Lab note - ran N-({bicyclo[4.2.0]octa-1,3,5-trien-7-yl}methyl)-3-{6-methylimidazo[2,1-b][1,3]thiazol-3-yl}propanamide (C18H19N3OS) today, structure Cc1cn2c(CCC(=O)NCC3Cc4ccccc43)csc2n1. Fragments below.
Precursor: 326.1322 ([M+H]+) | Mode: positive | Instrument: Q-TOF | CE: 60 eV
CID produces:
MODERATE (5–30 %) | 82.053; 86.006; 91.055; 107.061; 113.017; 115.055; 119.061; 124.022; 125.017; 133.077; 137.017; 153.037; 193.043
MAJOR (> 30 %) | 151.033; 152.041; 165.049
Collision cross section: 175.7
